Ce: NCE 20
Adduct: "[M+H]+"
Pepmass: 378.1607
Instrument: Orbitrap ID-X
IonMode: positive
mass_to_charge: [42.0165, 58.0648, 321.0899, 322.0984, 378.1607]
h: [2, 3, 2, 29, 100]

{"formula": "C22H20FN3O2", "smiles": "CC(C)Cn1c(-c2ccc(F)cc2)nc2c(c(=O)c3ccccc3n2C)c1=O"}
